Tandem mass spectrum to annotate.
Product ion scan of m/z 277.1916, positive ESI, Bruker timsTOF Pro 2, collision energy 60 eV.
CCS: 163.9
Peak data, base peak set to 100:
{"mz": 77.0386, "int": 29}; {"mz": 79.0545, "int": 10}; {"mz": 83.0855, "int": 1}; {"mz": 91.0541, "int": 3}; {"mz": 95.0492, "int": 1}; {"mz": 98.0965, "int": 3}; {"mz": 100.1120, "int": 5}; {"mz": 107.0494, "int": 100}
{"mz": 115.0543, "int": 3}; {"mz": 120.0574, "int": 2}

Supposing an [M+H]+ ion, M works out to 277.1916 - 1.0073 = 276.1843 Da.
Of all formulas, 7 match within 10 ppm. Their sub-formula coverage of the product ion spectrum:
C16H24N2O2 +2.0 ppm, 100%
C11H25ClN6 +5.1 ppm, 70%
C9H21FN8O +7.6 ppm, 15%
Scoring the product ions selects C16H24N2O2 (mass error +2.0 ppm, RDBE 6).
Can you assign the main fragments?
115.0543 C9H7+, loss of C7H18N2O2
107.0494 C7H7O+, loss of C9H18N2O; hydroxybenzyl
100.1120 C6H14N+, loss of C10H11NO2
98.0965 C6H12N+, loss of C10H13NO2
91.0541 C7H7+, loss of C9H18N2O2; benzyl/tropylium
79.0545 C6H7+, loss of C10H18N2O2
77.0386 C6H5+, loss of C10H20N2O2; phenyl
Substructures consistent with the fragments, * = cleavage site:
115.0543 *c1ccc(CC(*)C)cc1
107.0494 *Cc1ccc(O)cc1
100.1120 *N1CCCCCC1
98.0965 *N1CCCCCC1
Annotation: CC(Cc1ccc(O)cc1)NC(=O)N1CCCCCC1, C16H24N2O2
